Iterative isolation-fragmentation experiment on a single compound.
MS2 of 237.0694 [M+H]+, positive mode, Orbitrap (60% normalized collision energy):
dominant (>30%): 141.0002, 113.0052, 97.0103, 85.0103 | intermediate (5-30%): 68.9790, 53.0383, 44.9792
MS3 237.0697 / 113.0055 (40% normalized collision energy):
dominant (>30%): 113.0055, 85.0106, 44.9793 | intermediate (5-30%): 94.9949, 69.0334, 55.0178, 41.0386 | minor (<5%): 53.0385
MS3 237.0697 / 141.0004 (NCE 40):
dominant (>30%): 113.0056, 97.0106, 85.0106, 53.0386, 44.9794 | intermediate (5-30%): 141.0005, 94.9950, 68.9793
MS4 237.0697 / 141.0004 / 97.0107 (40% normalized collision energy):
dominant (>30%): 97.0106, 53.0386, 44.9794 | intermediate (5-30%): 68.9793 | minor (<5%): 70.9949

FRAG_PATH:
C11H13N2O2S+, minus C6H8N2O gives C5H5OS+
C11H13N2O2S+, minus C5H8N2 gives C6H5O2S+, minus CO2 gives C5H5S+
Q: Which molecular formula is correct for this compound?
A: C11H12N2O2S
Q: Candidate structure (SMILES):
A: Cc1cc(C)n(Cc2ccc(C(=O)O)s2)n1
